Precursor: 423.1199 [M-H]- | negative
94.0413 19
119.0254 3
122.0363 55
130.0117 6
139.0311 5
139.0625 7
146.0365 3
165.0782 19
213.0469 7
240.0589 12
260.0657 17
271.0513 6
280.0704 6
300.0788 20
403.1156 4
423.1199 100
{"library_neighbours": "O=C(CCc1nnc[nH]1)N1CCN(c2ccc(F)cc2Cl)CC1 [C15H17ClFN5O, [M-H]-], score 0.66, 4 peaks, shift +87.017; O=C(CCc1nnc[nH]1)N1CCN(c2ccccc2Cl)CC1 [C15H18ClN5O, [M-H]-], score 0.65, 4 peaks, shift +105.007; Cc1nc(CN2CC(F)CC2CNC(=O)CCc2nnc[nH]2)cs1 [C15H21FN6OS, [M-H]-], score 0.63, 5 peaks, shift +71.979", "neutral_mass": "424.1271", "formula": "C18H16F4N6O2", "fragments": "280.0704 C13H9F3N3O-, 260.0657 C10H9F3N3O2-, 240.0589 C10H8F2N3O2-, 213.0469 C12H6FN2O-, 165.0782 C7H9N4O-, 139.0625 C5H7N4O-, 122.0363 C5H4N3O-, 94.0413 C4H4N3-", "smiles": "n1c(-c2ccc(F)cc2)noc1C1(C(F)(F)F)CCN(C(=O)CCc2nnc[nH]2)C1", "instrument": "Bruker timsTOF Pro 2", "collision_energy": "20/40/60 eV combined", "ccs": "188.2"}
